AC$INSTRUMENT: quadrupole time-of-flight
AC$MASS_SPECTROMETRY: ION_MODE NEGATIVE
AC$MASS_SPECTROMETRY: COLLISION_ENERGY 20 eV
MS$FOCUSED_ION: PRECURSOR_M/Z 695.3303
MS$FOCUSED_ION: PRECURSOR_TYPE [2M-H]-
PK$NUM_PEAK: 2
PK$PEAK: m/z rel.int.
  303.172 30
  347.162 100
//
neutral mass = 348.1685
formula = C18H24N2O5
fragments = 347.162 C18H23N2O5-, 303.172 C17H23N2O3-
rdbe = 8
smiles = COC(C)(C(=O)O)C(=O)N1CCC(NC(=O)c2ccccc2C)CC1
name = 2-methoxy-2-methyl-3-[4-(2-methylbenzamido)piperidin-1-yl]-3-oxopropanoic acid
